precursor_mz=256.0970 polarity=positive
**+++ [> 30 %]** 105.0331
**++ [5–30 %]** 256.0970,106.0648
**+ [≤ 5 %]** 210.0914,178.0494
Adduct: [M+H]+
Formula: C15H13NO3
Class: Organic oxygen compounds > Organooxygen compounds > Carbonyl compounds
Smiles: O=C(c1ccccc1)c1ccc2n1CCC2C(=O)O
Name: Ketorolac
Instrument: Orbitrap ID-X
Collision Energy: NCE 20%
